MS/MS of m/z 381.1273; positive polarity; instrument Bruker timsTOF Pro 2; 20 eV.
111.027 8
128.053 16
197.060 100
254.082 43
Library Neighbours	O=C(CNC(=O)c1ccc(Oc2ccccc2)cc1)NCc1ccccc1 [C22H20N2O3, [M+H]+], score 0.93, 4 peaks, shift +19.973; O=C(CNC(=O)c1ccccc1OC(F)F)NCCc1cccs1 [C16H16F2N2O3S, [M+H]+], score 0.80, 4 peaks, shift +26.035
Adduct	[M+H]+
Candidate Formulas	C21H20N2O3S (+1.5 ppm), C20H25ClO3S (-3.3 ppm), C8H20ClF3N10S (-8.8 ppm), C18H30Cl2S2 (+9.0 ppm), C16H18ClFN6O2 (+9.6 ppm); 147 CHNOPSFCl formulas within 10 ppm
Formula	C21H20N2O3S
Smiles	O=C(CNC(=O)c1ccc(Oc2ccccc2)cc1)NCCc1cccs1
